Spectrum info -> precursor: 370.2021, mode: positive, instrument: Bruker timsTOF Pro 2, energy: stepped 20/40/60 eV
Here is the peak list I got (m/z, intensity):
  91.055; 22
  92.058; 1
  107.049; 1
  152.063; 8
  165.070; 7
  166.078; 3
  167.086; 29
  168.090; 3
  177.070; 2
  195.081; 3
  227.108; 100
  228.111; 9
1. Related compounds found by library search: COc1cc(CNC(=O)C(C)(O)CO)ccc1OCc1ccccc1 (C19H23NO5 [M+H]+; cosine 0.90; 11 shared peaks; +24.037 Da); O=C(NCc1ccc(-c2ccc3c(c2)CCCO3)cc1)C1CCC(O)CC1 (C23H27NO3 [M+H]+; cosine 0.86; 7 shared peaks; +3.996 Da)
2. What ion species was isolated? [M+H]+
3. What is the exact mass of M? 369.1940
4. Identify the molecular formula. C22H27NO4
5. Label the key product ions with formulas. 227.108 C15H15O2+, 195.081 C14H11O+, 167.086 C13H11+, 166.078 C13H10+, 165.070 C13H9+, 152.063 C12H8+, 91.055 C7H7+
6. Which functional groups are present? methoxy, tertiary amine, benzene ring, morpholine
7. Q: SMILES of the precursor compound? COc1ccc(CN2CCOC3(CCOC3)C2)cc1OCc1ccccc1
